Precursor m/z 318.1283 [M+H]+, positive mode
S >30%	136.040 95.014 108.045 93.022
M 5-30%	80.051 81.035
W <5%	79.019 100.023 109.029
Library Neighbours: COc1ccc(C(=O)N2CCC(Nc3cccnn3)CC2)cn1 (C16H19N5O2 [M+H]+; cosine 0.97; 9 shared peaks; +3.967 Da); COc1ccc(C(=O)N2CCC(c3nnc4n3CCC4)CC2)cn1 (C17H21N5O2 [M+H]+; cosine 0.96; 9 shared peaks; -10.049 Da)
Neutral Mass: 317.1198
Formula: C16H19N3O2S
Rdbe: 9
Smiles: COc1ccc(C(=O)N2CCCCC2c2nc(C)cs2)cn1
Instrument: Bruker timsTOF Pro 2
Collision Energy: 60 eV
Ccs: 173.6
